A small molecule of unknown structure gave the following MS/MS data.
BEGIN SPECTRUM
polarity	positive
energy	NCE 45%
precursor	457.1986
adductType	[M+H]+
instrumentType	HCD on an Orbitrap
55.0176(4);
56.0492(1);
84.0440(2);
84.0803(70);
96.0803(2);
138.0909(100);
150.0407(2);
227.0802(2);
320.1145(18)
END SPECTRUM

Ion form [M+H]+; neutral M computed as 457.1986 - 1.0073 = 456.1913.
5 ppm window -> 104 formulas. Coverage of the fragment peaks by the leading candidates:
C25H24N6O3 +0.7 ppm, 100%
C19H30Cl2N8O -1.4 ppm, 100%
C25H32N2O2S2 +1.8 ppm, 100%
Rather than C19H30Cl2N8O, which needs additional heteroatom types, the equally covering C25H24N6O3 is selected (+0.7 ppm, RDBE 17).
With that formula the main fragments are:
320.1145 C17H14N5O2+, loss of C8H11NO
138.0909 C8H12NO+, loss of C17H13N5O2
84.0803 C5H10N+, loss of C20H15N5O3; tetrahydropyridinium (piperidine type)
55.0176 C3H3O+, loss of C22H22N6O2
Substructure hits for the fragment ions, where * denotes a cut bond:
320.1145 *n1c(=O)n(-c2ccc(Oc3ccccc3)cc2)c2c(N)ncnc21
138.0909 *C1CCCN(C(=O)C=C)C1
84.0803 *C1CCCN(*)C1
55.0176 *C(=O)C=C
Record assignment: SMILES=C=CC(=O)N1CCCC(n2c(=O)n(-c3ccc(Oc4ccccc4)cc3)c3c(N)ncnc32)C1; formula=C25H24N6O3
